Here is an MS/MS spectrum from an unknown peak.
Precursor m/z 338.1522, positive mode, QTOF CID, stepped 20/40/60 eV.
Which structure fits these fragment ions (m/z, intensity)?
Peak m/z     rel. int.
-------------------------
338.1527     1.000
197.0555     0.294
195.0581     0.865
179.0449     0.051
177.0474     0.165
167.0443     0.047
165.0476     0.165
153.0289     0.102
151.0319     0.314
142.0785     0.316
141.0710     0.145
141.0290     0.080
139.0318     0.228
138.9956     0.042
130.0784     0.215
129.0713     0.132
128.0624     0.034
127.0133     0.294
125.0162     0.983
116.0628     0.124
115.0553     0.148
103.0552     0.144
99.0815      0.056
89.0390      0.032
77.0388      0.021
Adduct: [M+H]+
Fragments: 195.0581 C11H12ClO+; 177.0474 C11H10Cl+; 165.0476 C10H10Cl+; 151.0319 C9H8Cl+; 142.0785 C11H10+; 139.0318 C8H8Cl+; 130.0784 C10H10+; 125.0162 C7H6Cl+
Diagnostic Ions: 125.0162 = chlorobenzyl
Formula: C18H24ClNO3
Groups: amide, benzene ring, aryl chloride
Smiles: CC(NC(=O)C1(c2ccccc2Cl)CCOCC1)C1CCCO1
